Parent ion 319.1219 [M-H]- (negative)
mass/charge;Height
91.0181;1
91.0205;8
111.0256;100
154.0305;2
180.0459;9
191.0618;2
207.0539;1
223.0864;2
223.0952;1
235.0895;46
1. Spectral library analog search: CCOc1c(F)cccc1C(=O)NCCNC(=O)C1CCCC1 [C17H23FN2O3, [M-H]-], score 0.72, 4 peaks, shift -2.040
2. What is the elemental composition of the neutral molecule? C15H17FN4O3
3. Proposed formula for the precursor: C15H16FN4O3-
4. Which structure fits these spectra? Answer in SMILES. Cc1noc(CN2CCN(C(=O)c3c(O)cccc3F)CC2)n1
5. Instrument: Bruker timsTOF Pro 2
6. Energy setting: 40 eV
7. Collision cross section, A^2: 178.7
